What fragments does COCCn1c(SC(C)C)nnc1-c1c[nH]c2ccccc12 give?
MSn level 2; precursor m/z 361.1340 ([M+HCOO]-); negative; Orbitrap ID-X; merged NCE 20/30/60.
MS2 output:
- over 30%: 141.0451, 272.0726, 315.1274
- 5 to 30%: 57.9751, 214.0309, 240.0463, 241.0544, 257.0491, 273.0805
- up to 5%: 173.0170, 227.0386, 242.0620
